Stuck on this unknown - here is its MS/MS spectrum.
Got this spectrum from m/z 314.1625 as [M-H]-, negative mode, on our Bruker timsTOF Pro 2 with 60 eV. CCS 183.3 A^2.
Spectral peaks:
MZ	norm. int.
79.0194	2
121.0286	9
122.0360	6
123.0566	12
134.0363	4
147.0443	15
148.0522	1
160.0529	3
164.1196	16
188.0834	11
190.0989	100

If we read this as [M-H]-, the neutral should be 314.1625 + 1.0073 = 315.1698 Da.
24 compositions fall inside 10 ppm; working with C16H21N5O2 (+0.8 ppm; RDBE 9).
Can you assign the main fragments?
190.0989 C10H12N3O-, loss of C6H8N2O
164.1196 C9H14N3-, loss of C7H6N2O2
134.0363 C6H4N3O-, loss of C10H16N2O
123.0566 C6H7N2O-, loss of C10H13N3O
122.0360 C5H4N3O-, loss of C11H16N2O
Cleavage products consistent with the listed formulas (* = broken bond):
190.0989 *C(=O)Nc1cc(C2CCCCC2)[nH]n1
164.1196 *Nc1cc(C2CCCCC2)[nH]n1
123.0566 *c1c(C)c(C)n[nH]c1=O
Everything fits Cc1n[nH]c(=O)c(C(=O)Nc2cc(C3CCCCC3)[nH]n2)c1C, a C16H21N5O2 molecule.
